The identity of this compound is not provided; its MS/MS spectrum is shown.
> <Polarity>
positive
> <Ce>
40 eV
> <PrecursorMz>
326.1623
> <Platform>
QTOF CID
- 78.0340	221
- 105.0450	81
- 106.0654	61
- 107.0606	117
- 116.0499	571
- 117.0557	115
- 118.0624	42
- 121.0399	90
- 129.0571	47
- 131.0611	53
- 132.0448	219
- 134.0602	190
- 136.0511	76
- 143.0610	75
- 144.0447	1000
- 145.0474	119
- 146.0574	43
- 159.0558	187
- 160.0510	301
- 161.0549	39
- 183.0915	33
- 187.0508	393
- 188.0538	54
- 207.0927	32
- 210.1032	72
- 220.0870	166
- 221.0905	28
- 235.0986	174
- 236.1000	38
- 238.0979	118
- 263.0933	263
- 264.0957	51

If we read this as [M+H]+, the neutral should be 326.1623 - 1.0073 = 325.1550 Da.
Q: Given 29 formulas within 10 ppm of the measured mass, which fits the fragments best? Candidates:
C15H24N3O3P -1.6 ppm, 80%
C17H19N5O2 +3.5 ppm, 86%
C12H20ClN9 +6.2 ppm, 82%
C12H20ClN9 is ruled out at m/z 235.0986, a fragment that C17H19N5O2 explains as C14H11N4+.
Final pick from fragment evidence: C17H19N5O2, at +3.5 ppm, RDBE 11.
Assigned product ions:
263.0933 C15H11N4O+, loss of C2H9NO
160.0510 C8H6N3O+, loss of C9H14N2O
144.0447 C9H6NO+, loss of C8H14N4O
132.0448 C8H6NO+, loss of C9H14N4O
116.0499 C8H6N+, loss of C9H14N4O2
Fragment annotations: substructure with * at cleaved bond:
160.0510 *CCn1nc2ccccn2c1=O
144.0447 *CCNc1ccccc1C(*)=O
116.0499 *CCNc1ccccc1*
It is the C17H19N5O2 compound drawn as c1cccc(C(=O)N(C)C)c1NCCn1nc2ccccn2c1=O.
